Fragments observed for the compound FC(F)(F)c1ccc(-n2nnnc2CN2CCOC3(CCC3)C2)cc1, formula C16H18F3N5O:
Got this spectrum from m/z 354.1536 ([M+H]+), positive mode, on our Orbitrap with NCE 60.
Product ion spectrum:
mz[140.1064] = 100 "C8H14NO+",
mz[56.0491] = 95 "C3H6N+",
mz[112.0752] = 19 "C6H10NO+",
mz[110.0959] = 13 "C7H12N+",
mz[44.0493] = 7 "C2H6N+",
mz[55.0539] = 7 "C4H7+",
mz[67.0538] = 6 "C5H7+",
mz[69.0695] = 4 "C5H9+",
mz[58.0648] = 4 "C3H8N+",
mz[82.0647] = 2 "C5H8N+",
mz[84.0803] = 2 "C5H10N+"
